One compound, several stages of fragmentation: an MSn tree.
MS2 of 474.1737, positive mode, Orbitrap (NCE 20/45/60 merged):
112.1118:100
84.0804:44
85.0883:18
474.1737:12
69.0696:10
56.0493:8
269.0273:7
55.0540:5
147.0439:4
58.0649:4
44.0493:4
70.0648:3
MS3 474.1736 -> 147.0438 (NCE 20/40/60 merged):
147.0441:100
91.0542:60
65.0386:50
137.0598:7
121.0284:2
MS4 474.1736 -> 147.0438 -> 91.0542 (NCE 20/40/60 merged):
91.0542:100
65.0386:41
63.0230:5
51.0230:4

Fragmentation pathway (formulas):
C28H28NO4S+ -(C19H21NO2S)-> C9H7O2+ -(C2O2)-> C7H7+
ADDUCT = [M+H]+
FORMULA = C28H27NO4S
NAME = raloxifene
SMILES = O=C(c1ccc(OCCN2CCCCC2)cc1)c1c(-c2ccc(O)cc2)sc2cc(O)ccc12
